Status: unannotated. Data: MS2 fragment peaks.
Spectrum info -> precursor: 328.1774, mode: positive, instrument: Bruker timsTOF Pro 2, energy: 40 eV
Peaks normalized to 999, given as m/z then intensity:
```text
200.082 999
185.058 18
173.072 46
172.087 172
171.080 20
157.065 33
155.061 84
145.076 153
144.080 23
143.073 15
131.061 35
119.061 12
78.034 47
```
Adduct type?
[M+H]+
Formula:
C17H21N5O2
Canonical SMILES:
CCc1c(C(=O)N2CCCC(C(N)=O)C2)cnn1-c1ccccn1
